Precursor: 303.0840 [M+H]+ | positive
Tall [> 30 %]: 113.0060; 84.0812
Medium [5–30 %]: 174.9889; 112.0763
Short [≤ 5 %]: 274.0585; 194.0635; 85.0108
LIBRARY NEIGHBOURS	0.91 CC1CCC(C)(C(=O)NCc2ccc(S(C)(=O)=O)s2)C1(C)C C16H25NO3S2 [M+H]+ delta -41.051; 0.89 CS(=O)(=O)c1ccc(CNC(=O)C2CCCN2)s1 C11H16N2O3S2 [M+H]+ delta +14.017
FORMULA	C12H18N2O3S2
SMILES	CS(=O)(=O)c1ccc(CNC(=O)C2CCCNC2)s1
INSTRUMENT	Bruker timsTOF Pro 2
COLLISION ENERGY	40 eV
CCS	167.3
